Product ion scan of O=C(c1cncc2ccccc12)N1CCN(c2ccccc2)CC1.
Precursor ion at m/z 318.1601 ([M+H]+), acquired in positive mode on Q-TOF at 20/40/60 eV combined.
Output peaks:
major (>30%):
318.1602, 128.0502, 156.0452
moderate (5-30%):
130.0656, 158.0610, 101.0392
minor (<5%):
103.0550, 77.0389
Ion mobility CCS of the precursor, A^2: 182.1
